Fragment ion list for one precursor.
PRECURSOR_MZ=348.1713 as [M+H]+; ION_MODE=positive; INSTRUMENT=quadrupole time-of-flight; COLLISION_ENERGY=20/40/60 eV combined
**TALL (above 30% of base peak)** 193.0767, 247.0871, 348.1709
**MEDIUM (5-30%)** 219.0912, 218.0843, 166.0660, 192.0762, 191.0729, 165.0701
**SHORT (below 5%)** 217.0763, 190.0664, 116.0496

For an [M+H]+ ion, the uncharged species has mass 348.1713 - 1.0073 = 347.1640 Da.
10 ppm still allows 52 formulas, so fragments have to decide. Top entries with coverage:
C14H26F4NO2P +0.8 ppm, 87%
C12H23FN7O2P +1.5 ppm, 89%
C21H21N3O2 +1.9 ppm, 100%
C11H19F2N9O2 +3.0 ppm, 89%
C14H18FN9O +6.3 ppm, 100%
Coverage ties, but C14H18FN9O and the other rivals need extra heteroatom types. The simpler C21H21N3O2 is right (+1.9 ppm; RDBE 13).
Breaking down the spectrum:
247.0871 C16H11N2O+, loss of C5H11NO
219.0912 C15H11N2+, loss of C6H11NO2
218.0843 C15H10N2+, loss of C6H12NO2
217.0763 C15H9N2+, loss of C6H13NO2
166.0660 C12H8N+, loss of C9H14N2O2
Structure: CC1COCCN1C(=O)c1cccc(-n2nccc2-c2ccccc2)c1 (C21H21N3O2).
Can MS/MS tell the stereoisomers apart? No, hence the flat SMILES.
